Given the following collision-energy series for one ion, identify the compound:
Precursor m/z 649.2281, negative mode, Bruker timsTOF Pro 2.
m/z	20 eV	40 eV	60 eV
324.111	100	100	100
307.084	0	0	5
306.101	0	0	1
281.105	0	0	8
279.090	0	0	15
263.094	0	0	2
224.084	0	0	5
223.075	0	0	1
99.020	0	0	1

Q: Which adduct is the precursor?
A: [2M-H]-
Q: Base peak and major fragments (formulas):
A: 324.111 C16H14N5O3-; 279.090 C15H11N4O2-
Q: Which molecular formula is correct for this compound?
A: C16H15N5O3
Q: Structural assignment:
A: Cn1c(=O)[nH]c2ncc(-c3cccc(C(=O)NCC(N)=O)c3)cc21
